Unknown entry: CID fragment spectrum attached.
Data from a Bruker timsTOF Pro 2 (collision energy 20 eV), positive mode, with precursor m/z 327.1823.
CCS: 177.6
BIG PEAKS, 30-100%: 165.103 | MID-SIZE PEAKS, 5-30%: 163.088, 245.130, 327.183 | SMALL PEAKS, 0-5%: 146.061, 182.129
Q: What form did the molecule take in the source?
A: [M+H]+
Q: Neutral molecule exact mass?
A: 326.1743
Q: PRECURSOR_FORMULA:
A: C18H23N4O2+
Q: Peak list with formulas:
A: 245.130 C14H17N2O2+; 165.103 C9H13N2O+; 163.088 C9H11N2O+
Q: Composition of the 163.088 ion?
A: C9H11N2O+
Q: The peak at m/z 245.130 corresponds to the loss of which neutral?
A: C4H6N2
Q: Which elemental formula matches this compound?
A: C18H22N4O2
Q: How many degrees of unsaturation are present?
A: 10
Q: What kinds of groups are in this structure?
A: amide; pyridine; pyrazole
Q: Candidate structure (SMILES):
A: Cn1cc(C2OCCCC2NC(=O)C2CC2c2cccnc2)cn1
